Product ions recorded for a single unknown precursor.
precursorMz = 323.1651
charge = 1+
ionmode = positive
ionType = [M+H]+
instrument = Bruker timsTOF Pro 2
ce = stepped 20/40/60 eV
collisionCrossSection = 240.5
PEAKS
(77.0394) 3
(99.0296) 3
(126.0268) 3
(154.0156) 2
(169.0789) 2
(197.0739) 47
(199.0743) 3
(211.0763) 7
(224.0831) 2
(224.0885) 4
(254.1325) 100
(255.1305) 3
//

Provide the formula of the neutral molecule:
C14H22N6OS
Elucidated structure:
CCCc1nc(NC(=O)N(C)CCn2cnnc2)sc1CC
What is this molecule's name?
3-(5-ethyl-4-propyl-1,3-thiazol-2-yl)-1-methyl-1-[2-(4H-1,2,4-triazol-4-yl)ethyl]urea
